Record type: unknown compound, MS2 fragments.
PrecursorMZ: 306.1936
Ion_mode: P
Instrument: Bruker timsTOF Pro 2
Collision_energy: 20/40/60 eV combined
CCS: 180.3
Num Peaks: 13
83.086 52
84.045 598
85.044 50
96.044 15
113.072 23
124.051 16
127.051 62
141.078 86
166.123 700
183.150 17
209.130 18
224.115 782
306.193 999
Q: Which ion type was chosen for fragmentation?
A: [M+H]+
Q: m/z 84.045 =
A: C4H6NO+
Q: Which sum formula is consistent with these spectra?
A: C15H23N5O2
Q: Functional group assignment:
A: amide, lactam
Q: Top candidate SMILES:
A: CCn1nncc1C(=O)NC1CC(=O)N(C2CCCCC2)C1
Q: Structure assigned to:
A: N-(1-cyclohexyl-5-oxopyrrolidin-3-yl)-1-ethyl-1H-1,2,3-triazole-5-carboxamide
